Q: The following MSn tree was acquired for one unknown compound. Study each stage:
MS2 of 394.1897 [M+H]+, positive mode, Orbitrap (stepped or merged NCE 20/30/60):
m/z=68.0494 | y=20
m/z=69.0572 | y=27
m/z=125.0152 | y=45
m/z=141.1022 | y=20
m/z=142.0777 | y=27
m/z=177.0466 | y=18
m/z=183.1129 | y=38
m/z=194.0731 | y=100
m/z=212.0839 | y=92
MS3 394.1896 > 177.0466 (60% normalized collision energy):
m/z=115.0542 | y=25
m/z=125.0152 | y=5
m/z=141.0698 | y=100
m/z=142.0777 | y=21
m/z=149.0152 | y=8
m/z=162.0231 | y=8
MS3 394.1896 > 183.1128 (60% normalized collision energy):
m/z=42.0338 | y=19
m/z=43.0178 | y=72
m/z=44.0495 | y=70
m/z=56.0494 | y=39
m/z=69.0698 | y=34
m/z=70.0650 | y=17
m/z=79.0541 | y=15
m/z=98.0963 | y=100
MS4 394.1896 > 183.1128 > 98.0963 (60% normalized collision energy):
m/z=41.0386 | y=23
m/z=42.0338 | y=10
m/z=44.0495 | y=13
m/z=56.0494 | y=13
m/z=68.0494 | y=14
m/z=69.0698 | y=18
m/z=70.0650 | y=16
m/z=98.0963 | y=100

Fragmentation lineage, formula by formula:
C20H29ClN3O3+ -(C9H19N3O3)-> C11H10Cl+
C20H29ClN3O3+ -(C11H14ClNO)-> C9H15N2O2+ -(C3H3NO2)-> C6H12N+
FORMULA: C20H28ClN3O3
SMILES: CC(=O)N1CCC(CNC(=O)N2CCC(O)(Cc3cccc(Cl)c3)C2)CC1
